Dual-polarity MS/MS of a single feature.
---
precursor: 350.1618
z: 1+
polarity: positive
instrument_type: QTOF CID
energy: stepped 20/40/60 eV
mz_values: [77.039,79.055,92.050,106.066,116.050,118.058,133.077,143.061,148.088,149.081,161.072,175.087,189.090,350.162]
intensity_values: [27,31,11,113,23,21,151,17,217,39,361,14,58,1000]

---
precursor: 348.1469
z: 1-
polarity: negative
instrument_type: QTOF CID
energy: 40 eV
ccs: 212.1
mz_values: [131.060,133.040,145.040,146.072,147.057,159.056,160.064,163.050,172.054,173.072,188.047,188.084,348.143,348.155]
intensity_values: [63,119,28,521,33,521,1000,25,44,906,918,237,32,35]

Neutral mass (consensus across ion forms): 349.1545 from 350.1618 as [M+H]+; 349.1542 from 348.1469 as [M-H]-
formula: C19H19N5O2
fragments: from the [M+H]+ precursor, 161.072 C9H9N2O+; 148.088 C8H10N3+; 133.077 C8H9N2+; 106.066 C7H8N+
smiles: Cc1ccc(-c2noc(CCc3c(C)[nH]c(=O)c(C#N)c3C)n2)nc1C
